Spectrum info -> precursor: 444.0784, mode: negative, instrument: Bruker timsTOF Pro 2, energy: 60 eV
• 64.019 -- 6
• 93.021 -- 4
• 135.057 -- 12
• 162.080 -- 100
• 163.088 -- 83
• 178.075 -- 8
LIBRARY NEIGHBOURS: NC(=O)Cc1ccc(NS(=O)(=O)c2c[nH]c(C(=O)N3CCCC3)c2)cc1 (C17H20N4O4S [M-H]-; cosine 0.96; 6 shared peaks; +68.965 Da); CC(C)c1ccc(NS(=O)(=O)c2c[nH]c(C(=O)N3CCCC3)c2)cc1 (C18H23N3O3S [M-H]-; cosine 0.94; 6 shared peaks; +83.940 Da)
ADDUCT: [M-H]-
NEUTRAL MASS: 445.0863
FORMULA: C21H20ClN3O4S
FRAGMENTS: 163.088 C9H11N2O-; 135.057 C7H7N2O-; 64.019 C4H2N-
SMILES: O=C(c1cc(S(=O)(=O)Nc2ccc(Oc3ccccc3Cl)cc2)c[nH]1)N1CCCC1
